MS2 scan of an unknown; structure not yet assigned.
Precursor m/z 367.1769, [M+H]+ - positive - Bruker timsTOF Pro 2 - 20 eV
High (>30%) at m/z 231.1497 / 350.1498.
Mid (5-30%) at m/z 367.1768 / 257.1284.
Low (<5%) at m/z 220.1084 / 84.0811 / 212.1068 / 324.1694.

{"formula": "C20H22N4O3", "smiles": "COc1ccc2[nH]cc(C3CCN(C(=O)c4cc(C(N)=O)c[nH]4)CC3)c2c1", "name": "5-[4-(5-methoxy-1H-indol-3-yl)piperidine-1-carbonyl]-1H-pyrrole-3-carboxamide"}
